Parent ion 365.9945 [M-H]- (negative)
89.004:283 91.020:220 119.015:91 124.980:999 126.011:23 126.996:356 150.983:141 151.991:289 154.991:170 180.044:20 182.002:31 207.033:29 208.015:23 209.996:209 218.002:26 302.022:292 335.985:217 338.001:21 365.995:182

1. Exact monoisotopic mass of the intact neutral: 367.0014
2. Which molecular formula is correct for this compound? C16H11Cl2NO5
3. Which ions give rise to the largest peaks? 302.022 C15H9ClNO4-, 151.991 C7H3ClNO-, 126.996 C6H4ClO-, 124.980 C6H2ClO-, 89.004 C6HO-
4. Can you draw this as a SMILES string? COC(=O)c1cc(NC(=O)c2cc(Cl)c3c(c2)OCO3)ccc1Cl
5. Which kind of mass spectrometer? Bruker timsTOF Pro 2
6. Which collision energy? 40 eV
7. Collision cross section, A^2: 185.0
